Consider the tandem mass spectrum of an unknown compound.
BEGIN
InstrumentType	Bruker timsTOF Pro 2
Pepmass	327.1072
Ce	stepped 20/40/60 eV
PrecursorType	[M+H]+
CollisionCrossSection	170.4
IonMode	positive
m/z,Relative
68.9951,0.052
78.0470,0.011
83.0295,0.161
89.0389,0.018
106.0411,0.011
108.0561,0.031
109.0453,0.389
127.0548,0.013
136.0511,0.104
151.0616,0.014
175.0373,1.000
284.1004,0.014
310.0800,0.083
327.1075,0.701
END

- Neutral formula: C14H13F3N4O2
- Please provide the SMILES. CN(Cc1cccc(OC(F)(F)F)c1)c1ccc(C(N)=O)nn1
- What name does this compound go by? 6-[methyl({[3-(trifluoromethoxy)phenyl]methyl})amino]pyridazine-3-carboxamide
